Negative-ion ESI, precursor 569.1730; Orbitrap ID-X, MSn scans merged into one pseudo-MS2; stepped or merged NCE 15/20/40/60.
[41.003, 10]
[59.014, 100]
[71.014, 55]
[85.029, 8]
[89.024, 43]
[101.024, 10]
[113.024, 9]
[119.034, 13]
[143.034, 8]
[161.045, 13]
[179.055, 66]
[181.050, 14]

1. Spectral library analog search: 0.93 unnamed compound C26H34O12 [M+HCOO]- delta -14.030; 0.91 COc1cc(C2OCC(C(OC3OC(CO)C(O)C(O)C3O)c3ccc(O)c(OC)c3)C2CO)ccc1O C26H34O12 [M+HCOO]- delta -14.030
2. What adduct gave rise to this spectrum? [M+HCOO]-
3. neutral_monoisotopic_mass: 524.1741
4. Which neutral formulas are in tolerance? C21H32O15 (+1.3 ppm), C20H33N2O12P (-4.4 ppm), C21H35Cl2N4O5P (+4.9 ppm); 233 CHNOPSFCl formulas within 5 ppm
5. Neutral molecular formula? C21H32O15
6. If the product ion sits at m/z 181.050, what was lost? C13H24O13
7. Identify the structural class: Organic oxygen compounds > Organooxygen compounds
8. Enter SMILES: O(CC1OC(OC2OC=CC3C(O)C4OC4(CO)C23)C(O)C(O)C1O)C1OC(CO)C(O)C(O)C1O
9. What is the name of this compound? Rehmannioside A
10. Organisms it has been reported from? Rehmannia glutinosa
